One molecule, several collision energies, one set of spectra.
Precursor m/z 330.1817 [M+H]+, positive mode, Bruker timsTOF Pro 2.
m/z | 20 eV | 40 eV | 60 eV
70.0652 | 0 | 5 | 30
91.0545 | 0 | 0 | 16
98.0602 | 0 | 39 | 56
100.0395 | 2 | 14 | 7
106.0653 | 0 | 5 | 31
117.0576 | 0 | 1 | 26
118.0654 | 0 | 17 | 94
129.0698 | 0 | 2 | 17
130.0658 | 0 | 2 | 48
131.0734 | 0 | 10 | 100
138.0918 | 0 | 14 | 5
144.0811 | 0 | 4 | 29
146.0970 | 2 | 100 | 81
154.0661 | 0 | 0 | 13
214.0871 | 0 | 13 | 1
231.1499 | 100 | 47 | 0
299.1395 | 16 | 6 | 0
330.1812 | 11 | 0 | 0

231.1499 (C14H19N2O+) is most intense at low collision energy but is overtaken by 131.0734 (C9H9N+) at high collision energy.
- Top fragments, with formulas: 299.1395 C17H19N2O3+; 231.1499 C14H19N2O+; 214.0871 C13H12NO2+; 154.0661 C11H8N+; 146.0970 C10H12N+; 144.0811 C10H10N+; 138.0918 C8H12NO+; 131.0734 C9H9N+
- Composition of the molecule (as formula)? C18H23N3O3
- Please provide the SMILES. CNC(=O)CC(=O)N1CC(CCN2CCCC2=O)c2ccccc21
- Known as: N-methyl-3-oxo-3-{3-[2-(2-oxopyrrolidin-1-yl)ethyl]-2,3-dihydro-1H-indol-1-yl}propanamide
